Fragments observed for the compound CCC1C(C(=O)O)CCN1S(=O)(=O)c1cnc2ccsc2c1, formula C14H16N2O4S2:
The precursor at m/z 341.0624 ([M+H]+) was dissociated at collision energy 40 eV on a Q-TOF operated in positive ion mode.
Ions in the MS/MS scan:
m/e|Intensity
86.0605|4
96.0812|28
98.0968|3
114.0552|3
123.0141|3
124.0217|17
124.0760|3
134.0061|15
135.0140|42
136.0217|100
142.0865|67
151.0088|17
152.0167|30
197.9682|3
199.9838|10
214.9936|3
Collision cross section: 174.6
